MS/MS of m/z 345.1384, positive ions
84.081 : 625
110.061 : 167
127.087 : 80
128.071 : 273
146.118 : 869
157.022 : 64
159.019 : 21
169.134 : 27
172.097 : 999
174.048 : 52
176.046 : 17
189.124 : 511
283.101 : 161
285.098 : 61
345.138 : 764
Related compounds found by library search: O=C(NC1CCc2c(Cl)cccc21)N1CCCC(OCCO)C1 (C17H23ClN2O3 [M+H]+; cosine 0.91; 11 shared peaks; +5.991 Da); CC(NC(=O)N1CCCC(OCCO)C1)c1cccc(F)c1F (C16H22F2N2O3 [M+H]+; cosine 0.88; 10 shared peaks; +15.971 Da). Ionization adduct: [M+H]+. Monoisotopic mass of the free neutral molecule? 344.1303. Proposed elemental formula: C16H22ClFN2O3. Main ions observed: 189.124 C8H17N2O3+, 172.097 C8H14NO3+, 146.118 C7H16NO2+, 128.071 C6H10NO2+, 84.081 C5H10N+. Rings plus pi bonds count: 6. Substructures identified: alcohol; urea; benzene ring; piperidine; aryl fluoride; aryl chloride. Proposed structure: C1CC(OCCO)CN(C(=O)NC(C)c2c(F)cccc2Cl)C1. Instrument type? Bruker timsTOF Pro 2. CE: 20 eV. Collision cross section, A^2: 171.2.
